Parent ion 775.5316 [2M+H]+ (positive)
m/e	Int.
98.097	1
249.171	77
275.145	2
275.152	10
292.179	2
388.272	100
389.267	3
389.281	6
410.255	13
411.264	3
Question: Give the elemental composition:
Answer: C21H33N5O2
Question: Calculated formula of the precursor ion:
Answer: C42H67N10O4+
Question: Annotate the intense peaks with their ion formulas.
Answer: 388.272 C21H34N5O2+, 275.152 C14H19N4O2+, 249.171 C13H21N4O+
Question: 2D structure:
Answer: CC(=O)N(Cc1cncnc1)C1CCCN(C(=O)NC2CCC(C)CC2)CC1
Question: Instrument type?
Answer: Bruker timsTOF Pro 2
Question: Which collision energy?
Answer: 40 eV
Question: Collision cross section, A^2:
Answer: 282.2
